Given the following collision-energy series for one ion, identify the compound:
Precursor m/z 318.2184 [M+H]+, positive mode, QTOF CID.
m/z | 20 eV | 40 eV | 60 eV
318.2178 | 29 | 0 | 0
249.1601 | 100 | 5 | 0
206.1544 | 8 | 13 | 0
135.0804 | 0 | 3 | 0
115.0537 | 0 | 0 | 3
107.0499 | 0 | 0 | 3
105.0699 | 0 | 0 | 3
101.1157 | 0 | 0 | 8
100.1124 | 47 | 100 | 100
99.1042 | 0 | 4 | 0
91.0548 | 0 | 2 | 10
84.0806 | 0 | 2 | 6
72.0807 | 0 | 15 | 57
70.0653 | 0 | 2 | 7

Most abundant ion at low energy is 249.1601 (C14H21N2O2+); at high energy it is 100.1124 (C6H14N+).
{"formula": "C18H27N3O2", "smiles": "C(C)N(CC)CCOc1ccccc1CNC(=O)N1CC(=C)C1"}
